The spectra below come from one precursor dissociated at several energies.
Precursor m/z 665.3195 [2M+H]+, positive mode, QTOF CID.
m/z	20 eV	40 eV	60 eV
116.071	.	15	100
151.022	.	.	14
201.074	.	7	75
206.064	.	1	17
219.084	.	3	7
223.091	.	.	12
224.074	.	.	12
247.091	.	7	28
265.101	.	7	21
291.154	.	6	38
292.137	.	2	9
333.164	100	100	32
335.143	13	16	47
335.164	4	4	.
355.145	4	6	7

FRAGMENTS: 291.154 C16H23N2OS+, 247.091 C13H15N2OS+, 223.091 C11H15N2OS+, 206.064 C11H12NOS+, 201.074 C13H13S+, 151.022 C8H7OS+
FORMULA: C18H24N2O2S
SMILES: CC(=O)N1CC(NC(=O)c2cc(C)ccc2SC2CCCC2)C1
NAME: N-(1-acetylazetidin-3-yl)-2-(cyclopentylsulfanyl)-5-methylbenzamide
